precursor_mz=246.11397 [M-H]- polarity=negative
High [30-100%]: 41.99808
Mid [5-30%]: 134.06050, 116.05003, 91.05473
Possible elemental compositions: C14H17NO3 (+1.6 ppm), C12H19F2NS (+2.5 ppm), C11H18FNO4 (-3.0 ppm); 4 CHNOPSFCl formulas within 5 ppm
Anyone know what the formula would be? C14H17NO3
Elemental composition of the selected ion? C14H16NO3-
What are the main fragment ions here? 116.05003 C8H6N-, 91.05473 C7H7-, 41.99808 CNO-
Putative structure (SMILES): Cc1ccc(C(=O)N2CCCC(C(=O)O)C2)cc1
Give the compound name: 1-(4-methylbenzoyl)piperidine-3-carboxylic acid
Which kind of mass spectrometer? Orbitrap ID-X
Energy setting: 60% (normalized)
